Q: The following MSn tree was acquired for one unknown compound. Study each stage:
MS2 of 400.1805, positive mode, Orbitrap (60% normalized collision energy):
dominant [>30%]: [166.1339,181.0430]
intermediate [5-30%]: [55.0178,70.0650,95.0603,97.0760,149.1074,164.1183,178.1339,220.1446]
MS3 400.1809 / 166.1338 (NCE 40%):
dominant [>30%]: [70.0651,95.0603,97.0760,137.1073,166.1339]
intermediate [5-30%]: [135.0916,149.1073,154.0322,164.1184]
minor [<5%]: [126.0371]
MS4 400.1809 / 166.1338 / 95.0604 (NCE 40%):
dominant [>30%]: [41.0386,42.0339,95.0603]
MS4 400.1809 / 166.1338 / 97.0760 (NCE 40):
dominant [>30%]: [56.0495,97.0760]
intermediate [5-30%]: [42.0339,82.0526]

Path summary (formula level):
C20H26N5O2S+, minus C11H10N2O2S gives C9H16N3+, minus C4H9N gives C5H7N2+
C20H26N5O2S+, minus C11H10N2O2S gives C9H16N3+, minus C4H7N gives C5H9N2+
- In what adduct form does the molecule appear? [M+H]+
- Assigned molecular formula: C20H25N5O2S
- 2D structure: Cc1cc(C2CCCN(C(=O)CCn3cnc4sc(C)c(C)c4c3=O)C2)n[nH]1
